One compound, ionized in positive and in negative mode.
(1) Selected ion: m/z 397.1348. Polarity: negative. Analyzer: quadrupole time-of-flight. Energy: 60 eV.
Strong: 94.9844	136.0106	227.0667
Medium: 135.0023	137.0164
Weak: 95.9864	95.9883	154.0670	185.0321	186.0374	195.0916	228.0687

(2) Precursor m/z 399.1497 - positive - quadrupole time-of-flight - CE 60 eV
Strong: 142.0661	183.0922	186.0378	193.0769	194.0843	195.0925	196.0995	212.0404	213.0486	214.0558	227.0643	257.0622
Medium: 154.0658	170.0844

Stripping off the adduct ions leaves 398.1421 from 397.1348 as [M-H]-; 398.1424 from 399.1497 as [M+H]+.
1. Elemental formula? C20H22N4O3S
2. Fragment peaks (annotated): from the [M+H]+ precursor, 227.0643 C13H11N2S+; 213.0486 C12H9N2S+; 212.0404 C12H8N2S+
3. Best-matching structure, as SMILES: COC(=O)N1CCC(NC(=O)c2cc3c(C)nn(-c4ccccc4C)c3s2)C1
